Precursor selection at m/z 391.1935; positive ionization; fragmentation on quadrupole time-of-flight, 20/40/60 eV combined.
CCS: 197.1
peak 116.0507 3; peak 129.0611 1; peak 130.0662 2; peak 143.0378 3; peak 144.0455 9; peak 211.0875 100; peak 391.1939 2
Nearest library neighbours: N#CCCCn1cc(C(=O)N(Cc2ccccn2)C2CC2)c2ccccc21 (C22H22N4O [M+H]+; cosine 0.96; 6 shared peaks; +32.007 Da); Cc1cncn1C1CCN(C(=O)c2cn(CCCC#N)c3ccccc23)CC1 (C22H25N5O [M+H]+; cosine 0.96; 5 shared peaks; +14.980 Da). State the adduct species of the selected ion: [M+H]+. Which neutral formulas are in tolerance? C12H28F2N6O4S (+0.4 ppm), C23H23FN4O (+1.6 ppm), C22H28ClFN2O (-3.1 ppm), C17H28F2N4O2S (-9.9 ppm); 91 CHNOPSFCl formulas within 10 ppm. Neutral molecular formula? C23H23FN4O. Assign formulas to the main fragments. 211.0875 C13H11N2O+; 144.0455 C9H6NO+. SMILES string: N#CCCCn1cc(C(=O)N2CCN(c3ccc(F)cc3)CC2)c2ccccc21.
